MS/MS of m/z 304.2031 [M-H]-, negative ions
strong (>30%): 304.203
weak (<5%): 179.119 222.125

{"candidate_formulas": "C17H27N3O2 (+0.2 ppm), C10H27N9S (-2.1 ppm), C12H28ClN7 (+3.0 ppm), C14H28FN3O3 (-3.6 ppm)", "formula": "C17H27N3O2", "fragments": "222.125 C11H16N3O2-", "groups": "pyrimidine", "smiles": "CNc1cc(=O)n(C2CCCCC2)c(=O)n1C1CCCCC1", "instrument": "Orbitrap ID-X", "collision_energy": "20% (normalized)"}
